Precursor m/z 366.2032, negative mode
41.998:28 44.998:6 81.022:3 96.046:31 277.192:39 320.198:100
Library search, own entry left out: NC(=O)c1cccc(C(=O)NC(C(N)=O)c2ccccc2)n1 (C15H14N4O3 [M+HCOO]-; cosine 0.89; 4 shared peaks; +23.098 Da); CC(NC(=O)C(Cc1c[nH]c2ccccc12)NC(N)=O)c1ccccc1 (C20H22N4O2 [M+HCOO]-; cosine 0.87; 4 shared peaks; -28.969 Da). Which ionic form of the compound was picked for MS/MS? [M+HCOO]-. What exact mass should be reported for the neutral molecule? 321.2052. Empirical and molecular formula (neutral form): C17H27N3O3. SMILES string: CCn1cc(CNC(=O)CCCC2CCCCC2)c(=O)[nH]c1=O. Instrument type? Orbitrap ID-X. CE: merged NCE 15/20/60.
